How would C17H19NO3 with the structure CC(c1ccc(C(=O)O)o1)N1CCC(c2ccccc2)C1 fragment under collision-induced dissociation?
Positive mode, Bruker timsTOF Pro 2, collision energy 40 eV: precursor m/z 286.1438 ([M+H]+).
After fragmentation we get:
30-100%: 139.0397 [C7H7O3+] 93.0343 [C6H5O+] | 5-30%: 148.1131 [C10H14N+] 131.0864 [C10H11+] 95.0502 [C6H7O+] | 0-5%: 111.0447 [C6H7O2+]
Collision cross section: 170.8
